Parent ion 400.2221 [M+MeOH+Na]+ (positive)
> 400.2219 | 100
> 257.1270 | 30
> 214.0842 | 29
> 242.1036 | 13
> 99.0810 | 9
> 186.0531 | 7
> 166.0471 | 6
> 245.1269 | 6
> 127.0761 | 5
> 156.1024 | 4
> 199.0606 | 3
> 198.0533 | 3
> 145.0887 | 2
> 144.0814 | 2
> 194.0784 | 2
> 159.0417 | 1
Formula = C19H27N3O3
Precursor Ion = C20H31N3NaO4+
Fragments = 257.1270 C13H18N2NaO2+, 242.1036 C12H15N2NaO2+, 156.1024 C8H14NO2+, 99.0810 C6H11O+
Name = 1-acetyl-N-[3-(2,2-dimethylpropanamido)phenyl]piperidine-3-carboxamide
Smiles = C1CCN(C(C)=O)CC1C(=O)Nc1cccc(NC(=O)C(C)(C)C)c1
Instrument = Bruker timsTOF Pro 2
Collision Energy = 20/40/60 eV combined
Ccs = 189.4
